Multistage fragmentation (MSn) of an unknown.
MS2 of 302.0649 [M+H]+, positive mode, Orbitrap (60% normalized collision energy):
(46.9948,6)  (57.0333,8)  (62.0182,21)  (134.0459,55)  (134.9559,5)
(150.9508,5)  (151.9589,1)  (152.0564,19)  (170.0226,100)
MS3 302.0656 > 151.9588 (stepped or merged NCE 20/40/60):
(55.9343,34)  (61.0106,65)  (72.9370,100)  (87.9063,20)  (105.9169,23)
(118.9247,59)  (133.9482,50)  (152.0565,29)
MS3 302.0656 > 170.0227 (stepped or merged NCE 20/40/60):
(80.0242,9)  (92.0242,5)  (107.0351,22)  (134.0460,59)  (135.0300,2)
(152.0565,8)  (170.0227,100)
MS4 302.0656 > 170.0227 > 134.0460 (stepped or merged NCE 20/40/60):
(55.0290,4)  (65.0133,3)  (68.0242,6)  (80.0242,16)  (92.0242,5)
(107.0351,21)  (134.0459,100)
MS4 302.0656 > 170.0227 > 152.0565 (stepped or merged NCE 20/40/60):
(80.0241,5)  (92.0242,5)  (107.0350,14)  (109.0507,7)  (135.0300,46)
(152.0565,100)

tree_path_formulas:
C10H13ClN5O4+ -(C5H8O4)-> C5H5ClN5+ -(ClH)-> C5H4N5+
Q: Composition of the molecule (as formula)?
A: C10H12ClN5O4
Q: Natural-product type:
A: Carbohydrates; Nucleosides; Purine nucleos(t)ides
Q: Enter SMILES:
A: Nc1nc(Cl)nc2c1ncn2C1OC(CO)C(O)C1O
Q: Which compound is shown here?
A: 2-Chloroadenosine
Q: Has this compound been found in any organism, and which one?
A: Ophiocordyceps sinensis
